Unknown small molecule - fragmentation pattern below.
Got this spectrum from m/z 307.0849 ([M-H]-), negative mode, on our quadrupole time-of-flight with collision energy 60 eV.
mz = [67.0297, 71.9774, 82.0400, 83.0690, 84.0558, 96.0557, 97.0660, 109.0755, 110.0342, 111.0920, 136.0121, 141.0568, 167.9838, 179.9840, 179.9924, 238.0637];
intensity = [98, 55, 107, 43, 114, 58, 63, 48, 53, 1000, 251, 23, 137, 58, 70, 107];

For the [M-H]- case the neutral comes to 307.0849 + 1.0073 = 308.0922 Da.
Neutral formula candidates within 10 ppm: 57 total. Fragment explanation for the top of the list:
C11H15F3N4OS +1.0 ppm, 98%
C9H18ClN6O2P +1.4 ppm, 95%
C8H14ClFN8O2 +3.1 ppm, 98%
C14H14F2N4S +4.7 ppm, 96%
C11H13ClN8O +6.8 ppm, 95%
Both C11H15F3N4OS and C8H14ClFN8O2 account for the product ions equally. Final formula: C11H15F3N4OS (+1.0 ppm, RDBE 5).
Here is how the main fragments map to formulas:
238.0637 C8H11F3N3S-, loss of C3H3NO
167.9838 C3HF3N3S-, loss of C8H13NO
111.0920 C6H11N2-, loss of C5H3F3N2OS
97.0660 C6H9O-, loss of C5H5F3N4S
67.0297 C3H3N2-, loss of C8H11F3N2OS
Parts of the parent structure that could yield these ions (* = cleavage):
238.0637 *C(CC(C)C)N(*)c1nc(C(F)(F)F)ns1
167.9838 *N(*)c1nc(C(F)(F)F)ns1
97.0660 *C(=O)C(*)CC(C)C
Formula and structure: C11H15F3N4OS; C(F)(F)(F)c1nsc(N2CCNC(=O)C2CC(C)C)n1
